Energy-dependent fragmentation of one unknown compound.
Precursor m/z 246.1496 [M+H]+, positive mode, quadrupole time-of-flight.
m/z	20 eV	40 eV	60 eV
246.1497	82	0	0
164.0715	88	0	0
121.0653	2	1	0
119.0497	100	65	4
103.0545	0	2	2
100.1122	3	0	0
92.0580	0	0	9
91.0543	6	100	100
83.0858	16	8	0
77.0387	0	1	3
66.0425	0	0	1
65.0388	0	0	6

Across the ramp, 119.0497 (C8H7O+) is the base peak at the low end and 91.0543 (C7H7+) at the high end.
fragments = 164.0715 C9H10NO2+, 119.0497 C8H7O+, 91.0543 C7H7+, 83.0858 C6H11+
formula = C15H19NO2
smiles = O=C(NC1CCCCC1)C1Cc2ccccc2O1
